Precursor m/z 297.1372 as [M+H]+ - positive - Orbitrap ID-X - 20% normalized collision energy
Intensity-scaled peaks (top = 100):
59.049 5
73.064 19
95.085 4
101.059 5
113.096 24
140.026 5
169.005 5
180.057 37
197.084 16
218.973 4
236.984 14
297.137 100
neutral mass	296.1292
precursor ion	C15H22ClN2O2+
formula	C15H21ClN2O2
rdbe	6
groups	amide, methoxy, aniline nitrogen, benzene ring, pyrrolidine, aryl chloride
smiles	COCC(C)C(=O)NC1CCN(c2ccc(Cl)cc2)C1
